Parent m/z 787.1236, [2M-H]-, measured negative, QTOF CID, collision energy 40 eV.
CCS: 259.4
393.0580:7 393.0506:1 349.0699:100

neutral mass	394.0657
formula	C17H18N2O5S2
